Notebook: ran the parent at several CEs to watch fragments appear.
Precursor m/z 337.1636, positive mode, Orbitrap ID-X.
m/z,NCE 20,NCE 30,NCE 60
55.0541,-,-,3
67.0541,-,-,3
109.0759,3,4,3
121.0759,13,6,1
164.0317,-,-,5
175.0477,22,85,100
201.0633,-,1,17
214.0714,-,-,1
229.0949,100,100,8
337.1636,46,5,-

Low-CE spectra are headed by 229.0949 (C11H12F3N2+); high-CE spectra are headed by 175.0477 (C7H6F3N2+).
Q: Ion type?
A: [M+H]+
Q: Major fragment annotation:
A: 229.0949 C11H12F3N2+; 201.0633 C9H8F3N2+; 175.0477 C7H6F3N2+; 121.0759 C7H9N2+
Q: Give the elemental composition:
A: C17H19F3N4
Q: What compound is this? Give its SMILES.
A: CN(c1ccccn1)C1CCN(c2ccc(C(F)(F)F)cn2)CC1
